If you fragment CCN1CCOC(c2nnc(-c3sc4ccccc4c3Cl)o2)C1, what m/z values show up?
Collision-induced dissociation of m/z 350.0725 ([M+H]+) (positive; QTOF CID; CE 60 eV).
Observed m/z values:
strong (>30%): 192.975 114.092 100.076 84.082
medium (5-30%): 194.968 166.972 159.014 154.973 97.040 86.097 85.040 72.081
Ion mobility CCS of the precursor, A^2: 189.0
